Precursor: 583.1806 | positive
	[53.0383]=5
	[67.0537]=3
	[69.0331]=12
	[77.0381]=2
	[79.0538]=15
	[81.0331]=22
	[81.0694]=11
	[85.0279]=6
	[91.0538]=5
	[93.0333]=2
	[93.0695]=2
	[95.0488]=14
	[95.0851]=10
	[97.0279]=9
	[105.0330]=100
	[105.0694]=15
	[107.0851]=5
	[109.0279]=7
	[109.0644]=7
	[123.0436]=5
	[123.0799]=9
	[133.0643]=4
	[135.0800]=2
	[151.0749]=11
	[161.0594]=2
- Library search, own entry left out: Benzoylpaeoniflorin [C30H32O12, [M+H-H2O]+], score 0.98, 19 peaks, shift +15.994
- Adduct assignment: [M+H-H2O]+
- Neutral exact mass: 600.1843
- Possible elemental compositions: C30H32O13 (-0.7 ppm), C19H34ClF4N6O7P (-2.1 ppm), C39H30ClFO3 (-4.8 ppm); 422 CHNOPSFCl formulas within 5 ppm
- From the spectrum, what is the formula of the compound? C30H32O13
- Assign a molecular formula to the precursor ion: C30H31O12+
- Major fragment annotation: 151.0749 C9H11O2+, 105.0694 C8H9+, 105.0330 C7H5O+, 97.0279 C5H5O2+, 95.0488 C6H7O+, 81.0331 C5H5O+, 79.0538 C6H7+, 69.0331 C4H5O+
- Which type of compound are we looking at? Lipids and lipid-like molecules > Prenol lipids
- From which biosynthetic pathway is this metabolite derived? Terpenoids > Monoterpenoids > Pinane monoterpenoids
- What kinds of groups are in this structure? ester; phenol; alcohol; glycoside; benzene ring
- Report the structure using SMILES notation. c1ccc(C(=O)OCC2OC(OC34CC5C6(O)CC3(C)OC(O6)C54COC(=O)c3ccc(O)cc3)C(O)C(O)C2O)cc1
- Library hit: Benzoyloxypaeoniflorin
- Which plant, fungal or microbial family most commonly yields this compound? Paeoniaceae
- Which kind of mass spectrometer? Orbitrap ID-X
- CE: NCE 60%
